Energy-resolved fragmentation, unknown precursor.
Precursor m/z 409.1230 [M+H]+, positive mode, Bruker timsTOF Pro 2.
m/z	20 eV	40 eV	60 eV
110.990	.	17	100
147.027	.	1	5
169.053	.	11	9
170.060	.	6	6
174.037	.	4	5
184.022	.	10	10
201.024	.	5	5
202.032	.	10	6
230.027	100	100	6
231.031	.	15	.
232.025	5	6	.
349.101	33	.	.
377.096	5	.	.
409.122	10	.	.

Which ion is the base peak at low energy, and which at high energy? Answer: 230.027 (C12H8NO2S+) and 110.990 (C5H3OS+), respectively.
FRAGMENTS: 349.101 C20H17N2O2S+; 230.027 C12H8NO2S+; 184.022 C11H6NS+; 110.990 C5H3OS+
FORMULA: C22H20N2O4S
SMILES: COC(=O)C(Cc1ccccc1)NC(=O)c1cccc(NC(=O)c2cccs2)c1
